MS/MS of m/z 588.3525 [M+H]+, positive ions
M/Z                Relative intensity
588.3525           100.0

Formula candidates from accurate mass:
C25H53N3O10S (+0.1 ppm), C33H49NO8 (-1.0 ppm), C25H47FN9O4P (-3.5 ppm); 104 CHNOPSFCl formulas within 5 ppm
Empirical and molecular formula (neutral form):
C33H49NO8
Instrument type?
Orbitrap ID-X
CE:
NCE 20%
